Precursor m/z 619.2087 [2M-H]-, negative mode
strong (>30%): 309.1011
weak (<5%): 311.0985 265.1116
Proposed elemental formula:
C15H19ClN2O3
Give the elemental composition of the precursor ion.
C30H37Cl2N4O6-
SMILES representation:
O=C(O)CCCN1CCN(C(=O)c2cccc(Cl)c2)CC1
MS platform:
Bruker timsTOF Pro 2
Which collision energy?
40 eV
Collision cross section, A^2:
243.9
